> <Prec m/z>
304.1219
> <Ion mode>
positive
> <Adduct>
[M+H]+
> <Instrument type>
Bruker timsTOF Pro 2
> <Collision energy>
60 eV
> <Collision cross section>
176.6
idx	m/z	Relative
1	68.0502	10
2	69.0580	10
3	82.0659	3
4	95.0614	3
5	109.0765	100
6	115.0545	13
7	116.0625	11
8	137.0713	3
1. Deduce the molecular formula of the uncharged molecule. C16H18ClN3O
2. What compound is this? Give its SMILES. Cc1n[nH]c(C)c1CC(=O)N1CCC1c1ccc(Cl)cc1
